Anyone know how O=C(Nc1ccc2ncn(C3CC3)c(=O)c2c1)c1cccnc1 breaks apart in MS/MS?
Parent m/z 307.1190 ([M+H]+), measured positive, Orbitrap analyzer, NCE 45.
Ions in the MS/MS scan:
ms2 = [(78.0338, 202, "C5H4N+"), (80.0494, 95, "C5H6N+"), (96.0443, 89), (106.0287, 999, "C6H4NO+"), (163.0504, 40), (197.0710, 24), (224.0821, 119), (249.0773, 182, "C14H9N4O+"), (250.0612, 55, "C14H8N3O2+"), (251.0930, 29, "C14H11N4O+"), (267.0879, 259, "C14H11N4O2+"), (307.1188, 227, "C17H15N4O2+")]
